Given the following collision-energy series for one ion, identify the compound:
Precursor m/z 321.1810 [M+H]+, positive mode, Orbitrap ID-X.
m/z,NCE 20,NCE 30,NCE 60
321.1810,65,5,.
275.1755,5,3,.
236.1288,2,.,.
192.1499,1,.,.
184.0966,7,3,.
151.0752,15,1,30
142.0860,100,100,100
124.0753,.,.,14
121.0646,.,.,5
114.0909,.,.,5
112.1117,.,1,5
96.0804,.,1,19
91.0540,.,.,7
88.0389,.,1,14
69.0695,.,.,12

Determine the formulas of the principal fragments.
151.0752 C9H11O2+; 142.0860 C7H12NO2+; 124.0753 C7H10NO+; 96.0804 C6H10N+; 88.0389 C3H6NO2+; 69.0695 C5H9+
Best-fit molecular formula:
C17H24N2O4
Any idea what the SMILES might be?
C1CCCCN1C(CC(=O)Nc1ccc(OCC)cc1)C(=O)O
